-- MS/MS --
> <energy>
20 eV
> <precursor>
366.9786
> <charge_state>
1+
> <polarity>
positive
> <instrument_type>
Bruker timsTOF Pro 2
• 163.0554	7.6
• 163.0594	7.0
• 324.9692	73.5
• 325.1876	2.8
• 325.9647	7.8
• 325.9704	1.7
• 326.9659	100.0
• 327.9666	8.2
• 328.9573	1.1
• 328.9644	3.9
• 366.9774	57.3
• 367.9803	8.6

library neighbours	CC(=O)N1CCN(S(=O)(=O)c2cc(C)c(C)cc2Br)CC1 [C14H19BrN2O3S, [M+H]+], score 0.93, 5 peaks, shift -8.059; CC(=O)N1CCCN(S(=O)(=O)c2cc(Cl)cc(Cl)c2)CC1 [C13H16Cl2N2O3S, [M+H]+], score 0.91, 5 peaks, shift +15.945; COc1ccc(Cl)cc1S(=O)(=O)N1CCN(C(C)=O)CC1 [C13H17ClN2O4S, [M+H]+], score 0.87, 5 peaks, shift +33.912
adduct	[M+H]+
formula	C11H15BrN2O3S2
fragments	324.9692 C9H14BrN2O2S2+, 163.0554 C5H11N2O2S+
rdbe	5
smiles	CC(=O)N1CCCN(S(=O)(=O)c2ccc(Br)s2)CC1
